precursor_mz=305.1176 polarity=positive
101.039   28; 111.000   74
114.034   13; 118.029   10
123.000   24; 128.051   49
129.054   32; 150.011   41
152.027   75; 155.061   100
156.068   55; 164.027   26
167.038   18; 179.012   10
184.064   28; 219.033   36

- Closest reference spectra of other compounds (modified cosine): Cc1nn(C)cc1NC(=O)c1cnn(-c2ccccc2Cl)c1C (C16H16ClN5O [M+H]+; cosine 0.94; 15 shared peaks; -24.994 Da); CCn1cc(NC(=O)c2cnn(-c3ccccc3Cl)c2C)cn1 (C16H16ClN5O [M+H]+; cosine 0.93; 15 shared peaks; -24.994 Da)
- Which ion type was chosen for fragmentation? [M+H]+
- Candidate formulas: C18H18F2S (+2.0 ppm), C15H17ClN4O (+4.1 ppm), C15H25ClS2 (+5.6 ppm); 50 CHNOPSFCl formulas within 10 ppm
- Which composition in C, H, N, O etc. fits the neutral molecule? C15H17ClN4O
- Elemental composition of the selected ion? C15H18ClN4O+
- Can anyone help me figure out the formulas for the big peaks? 219.033 C11H8ClN2O+, 156.068 C10H8N2+, 155.061 C10H7N2+, 111.000 C6H4Cl+
- Structure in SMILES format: Cc1c(C(=O)N2CCNCC2)cnn1-c1ccccc1Cl
- Chemical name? 1-[1-(2-chlorophenyl)-5-methyl-1H-pyrazole-4-carbonyl]piperazine
- Which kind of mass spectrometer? Bruker timsTOF Pro 2
- CE: 60 eV
- Collision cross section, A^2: 170.1
